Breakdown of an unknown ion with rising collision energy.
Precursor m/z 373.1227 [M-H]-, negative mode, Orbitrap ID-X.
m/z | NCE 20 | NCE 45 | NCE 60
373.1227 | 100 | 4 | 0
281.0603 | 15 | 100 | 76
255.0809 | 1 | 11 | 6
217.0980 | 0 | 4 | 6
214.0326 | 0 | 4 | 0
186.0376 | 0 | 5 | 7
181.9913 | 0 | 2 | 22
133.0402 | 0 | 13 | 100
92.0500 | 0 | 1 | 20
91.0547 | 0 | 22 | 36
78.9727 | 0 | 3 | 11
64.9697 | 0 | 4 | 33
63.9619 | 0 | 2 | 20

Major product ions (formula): 281.0603 C12H13N2O4S-, 255.0809 C11H15N2O3S-, 181.9913 C7H4NO3S-, 92.0500 C6H6N-, 91.0547 C7H7-, 78.9727 HNO2S-, 64.9697 HO2S-, 63.9619 O2S-. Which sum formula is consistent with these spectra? C19H22N2O4S. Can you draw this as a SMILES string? O=C(Cc1ccccc1)Nc1ccc(S(=O)(=O)NCC2CCCO2)cc1.
